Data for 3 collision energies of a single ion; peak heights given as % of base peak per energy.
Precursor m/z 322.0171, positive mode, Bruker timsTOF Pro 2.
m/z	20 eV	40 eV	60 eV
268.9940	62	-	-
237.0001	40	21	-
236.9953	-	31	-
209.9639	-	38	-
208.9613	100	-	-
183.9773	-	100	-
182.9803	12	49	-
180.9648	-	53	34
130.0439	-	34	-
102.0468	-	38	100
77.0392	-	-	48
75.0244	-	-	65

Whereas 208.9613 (C9H6BrO+) is the most intense fragment under gentle conditions, 102.0468 (C8H6+) prevails under harsh ones.
1. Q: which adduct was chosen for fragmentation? [M+H]+
2. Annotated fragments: 268.9940 C10H10BrN2O2+, 236.9953 C11H10BrO+, 208.9613 C9H6BrO+, 183.9773 C7H7BrN+, 182.9803 C8H8Br+, 180.9648 C8H6Br+, 130.0439 C9H6O+, 102.0468 C8H6+
3. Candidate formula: C13H12BrN3O2
4. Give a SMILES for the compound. N#CCCN1C(=O)CC(c2cccc(Br)c2)NC1=O
